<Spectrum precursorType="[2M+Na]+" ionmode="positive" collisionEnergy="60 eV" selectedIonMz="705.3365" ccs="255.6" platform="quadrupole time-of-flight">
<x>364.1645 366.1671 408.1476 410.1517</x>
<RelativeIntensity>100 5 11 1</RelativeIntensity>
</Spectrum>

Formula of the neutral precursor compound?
C19H23N3O3
Ring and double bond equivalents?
10
